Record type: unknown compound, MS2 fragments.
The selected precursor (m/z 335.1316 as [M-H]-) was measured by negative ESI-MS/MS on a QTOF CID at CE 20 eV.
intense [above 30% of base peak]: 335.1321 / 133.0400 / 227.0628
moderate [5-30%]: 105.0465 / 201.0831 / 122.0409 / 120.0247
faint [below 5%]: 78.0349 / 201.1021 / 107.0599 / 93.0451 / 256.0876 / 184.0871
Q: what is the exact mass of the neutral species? 336.1386. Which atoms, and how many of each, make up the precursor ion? C19H16FN4O-. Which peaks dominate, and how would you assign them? 227.0628 C13H8FN2O-, 201.0831 C12H10FN2-, 133.0400 C7H5N2O-, 122.0409 C7H5FN-, 120.0247 C7H3FN-, 78.0349 C5H4N-. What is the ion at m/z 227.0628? C13H8FN2O-. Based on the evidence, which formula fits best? C19H17FN4O. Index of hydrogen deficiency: 13. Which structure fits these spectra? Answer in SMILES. O=C(NCc1cccnc1)NC(c1ccncc1)c1ccc(F)cc1. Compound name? 1-[(4-fluorophenyl)(pyridin-4-yl)methyl]-3-[(pyridin-3-yl)methyl]urea.
